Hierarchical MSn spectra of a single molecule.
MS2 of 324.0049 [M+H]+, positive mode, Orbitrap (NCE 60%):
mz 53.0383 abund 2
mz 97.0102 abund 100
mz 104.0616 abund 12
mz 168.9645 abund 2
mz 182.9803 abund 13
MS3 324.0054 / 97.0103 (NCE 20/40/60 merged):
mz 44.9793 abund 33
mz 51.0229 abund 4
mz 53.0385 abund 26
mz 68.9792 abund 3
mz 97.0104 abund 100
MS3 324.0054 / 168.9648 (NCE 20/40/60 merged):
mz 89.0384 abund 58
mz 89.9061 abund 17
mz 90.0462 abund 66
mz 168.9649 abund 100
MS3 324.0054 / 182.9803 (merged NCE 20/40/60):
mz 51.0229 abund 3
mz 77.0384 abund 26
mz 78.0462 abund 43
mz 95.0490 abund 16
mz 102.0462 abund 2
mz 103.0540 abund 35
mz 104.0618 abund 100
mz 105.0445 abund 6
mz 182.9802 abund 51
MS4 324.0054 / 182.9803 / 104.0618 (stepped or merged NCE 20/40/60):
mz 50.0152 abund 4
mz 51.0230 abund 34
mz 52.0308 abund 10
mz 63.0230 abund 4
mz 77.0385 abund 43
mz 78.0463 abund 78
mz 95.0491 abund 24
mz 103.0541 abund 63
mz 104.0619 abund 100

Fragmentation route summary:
C14H15BrNOS+, minus C9H10BrNO gives C5H5S+
C14H15BrNOS+, minus C7H9NOS gives C7H6Br+
C14H15BrNOS+, minus C6H7NOS gives C8H8Br+, minus Br gives C8H8+
FORMULA	C14H14BrNOS
SMILES	O=C(CCc1ccccc1Br)NCc1ccsc1
